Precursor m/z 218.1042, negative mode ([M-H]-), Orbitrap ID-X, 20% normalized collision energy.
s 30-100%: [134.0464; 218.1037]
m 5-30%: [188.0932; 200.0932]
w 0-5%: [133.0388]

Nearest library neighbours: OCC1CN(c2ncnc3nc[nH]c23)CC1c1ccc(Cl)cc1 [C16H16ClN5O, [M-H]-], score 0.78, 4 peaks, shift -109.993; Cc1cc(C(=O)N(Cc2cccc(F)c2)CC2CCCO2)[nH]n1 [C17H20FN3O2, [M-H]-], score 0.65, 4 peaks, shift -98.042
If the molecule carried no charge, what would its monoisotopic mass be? 219.1120
What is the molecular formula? C10H13N5O
Q: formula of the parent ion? C10H12N5O-
Interpreted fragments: 200.0932 C10H10N5-, 188.0932 C9H10N5-, 134.0464 C5H4N5-
Total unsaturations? 7
Assigned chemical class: Imidazopyrimidines
Annotation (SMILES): CC(=CCNc1ncnc2nc[nH]c12)CO
Give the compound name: trans-Zeatin
Natural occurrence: Zea mays, Solanum lycopersicum and 12 more
